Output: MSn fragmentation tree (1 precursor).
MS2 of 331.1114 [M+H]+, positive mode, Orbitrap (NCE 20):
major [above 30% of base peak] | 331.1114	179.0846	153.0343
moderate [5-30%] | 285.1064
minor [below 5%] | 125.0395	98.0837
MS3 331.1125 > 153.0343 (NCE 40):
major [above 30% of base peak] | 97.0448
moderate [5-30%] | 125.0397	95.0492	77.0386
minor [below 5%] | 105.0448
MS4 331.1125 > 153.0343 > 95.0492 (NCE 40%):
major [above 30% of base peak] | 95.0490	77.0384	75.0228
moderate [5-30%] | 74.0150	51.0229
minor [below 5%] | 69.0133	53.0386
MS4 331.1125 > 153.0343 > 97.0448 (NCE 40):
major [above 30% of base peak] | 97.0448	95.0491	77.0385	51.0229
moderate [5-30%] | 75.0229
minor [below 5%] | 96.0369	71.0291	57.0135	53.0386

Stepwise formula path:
C14H20FN2O4S+ -(C6H14N2O2S)-> C8H6FO2+ -(C2O2)-> C6H6F+
1. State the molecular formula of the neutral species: C14H19FN2O4S
2. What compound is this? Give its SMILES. CS(=O)(=O)N1CCCN(C(C(=O)O)c2ccc(F)cc2)CC1
